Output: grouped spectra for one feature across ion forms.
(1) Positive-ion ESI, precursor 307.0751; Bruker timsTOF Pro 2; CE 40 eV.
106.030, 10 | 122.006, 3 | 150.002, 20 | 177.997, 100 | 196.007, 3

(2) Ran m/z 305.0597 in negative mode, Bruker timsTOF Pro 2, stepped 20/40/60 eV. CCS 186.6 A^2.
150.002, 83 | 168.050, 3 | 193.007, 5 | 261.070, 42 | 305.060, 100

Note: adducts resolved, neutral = 306.0678 from 307.0751 as [M+H]+, 306.0670 from 305.0597 as [M-H]-.
Q: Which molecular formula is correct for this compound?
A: C14H14N2O4S
Q: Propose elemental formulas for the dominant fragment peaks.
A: from the [M-H]- precursor, 261.070 C13H13N2O2S-; 193.007 C8H5N2O2S-; 150.002 C7H4NOS-
Q: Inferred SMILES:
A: CC1(C(=O)O)CCN(C(=O)c2csc(-c3ccoc3)n2)C1
